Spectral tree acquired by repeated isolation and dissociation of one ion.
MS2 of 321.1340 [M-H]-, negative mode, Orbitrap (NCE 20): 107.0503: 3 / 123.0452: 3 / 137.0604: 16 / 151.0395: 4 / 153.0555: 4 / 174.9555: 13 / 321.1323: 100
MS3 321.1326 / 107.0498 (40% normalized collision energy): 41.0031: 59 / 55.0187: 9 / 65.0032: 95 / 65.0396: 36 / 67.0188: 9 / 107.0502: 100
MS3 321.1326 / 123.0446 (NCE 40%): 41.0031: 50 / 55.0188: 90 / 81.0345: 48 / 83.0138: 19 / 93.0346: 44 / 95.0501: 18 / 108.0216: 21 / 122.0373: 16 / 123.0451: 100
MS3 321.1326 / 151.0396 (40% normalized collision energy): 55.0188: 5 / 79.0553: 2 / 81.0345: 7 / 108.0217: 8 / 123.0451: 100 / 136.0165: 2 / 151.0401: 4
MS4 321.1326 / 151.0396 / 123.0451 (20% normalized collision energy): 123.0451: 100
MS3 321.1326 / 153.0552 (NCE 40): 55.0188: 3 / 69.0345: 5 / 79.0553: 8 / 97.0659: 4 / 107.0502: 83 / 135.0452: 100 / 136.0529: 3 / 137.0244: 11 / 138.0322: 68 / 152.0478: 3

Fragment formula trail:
C17H21O6-, minus C10H14O5 gives C7H7O-
C17H21O6-, minus C10H14O4 gives C7H7O2-
C17H21O6-, minus C9H14O3 gives C8H7O3-, minus CO gives C7H7O2-
C17H21O6-, minus C9H12O3 gives C8H9O3-
Question: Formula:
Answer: C17H22O6
Question: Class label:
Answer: Benzene and substituted derivatives / Xylenes
Question: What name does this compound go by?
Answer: 4,6-dihydroxy-3-(3-hydroxy-2,5-dimethylphenoxy)-5-methoxy-2,5-dimethylcyclohex-2-en-1-one
Question: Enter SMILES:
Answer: COC1(C)C(O)C(=O)C(C)=C(Oc2cc(C)cc(O)c2C)C1O
